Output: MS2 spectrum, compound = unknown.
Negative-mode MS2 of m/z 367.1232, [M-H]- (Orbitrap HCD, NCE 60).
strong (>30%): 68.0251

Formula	C19H20N4O2S
Name	N-{4-[(1H-1,2,4-TRIAZOL-1-YL)METHYL]PHENYL}-5,6,7,8-TETRAHYDRONAPHTHALENE-2-SULFONAMIDE
Smiles	O=S(=O)(Nc1ccc(Cn2cncn2)cc1)c1ccc2c(c1)CCCC2
